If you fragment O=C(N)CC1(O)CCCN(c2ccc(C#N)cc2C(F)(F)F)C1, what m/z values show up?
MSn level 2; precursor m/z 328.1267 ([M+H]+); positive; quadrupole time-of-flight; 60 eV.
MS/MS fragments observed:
152.031  828 [C8H4F2N+], 170.022  539 [C8H3F3N+], 179.042  437, 197.036  846 [C11H5N2O2+], 205.077  389, 210.059  999, 225.082  510, 265.095  377 [C14H12F3N2+]
Ion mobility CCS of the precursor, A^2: 167.9
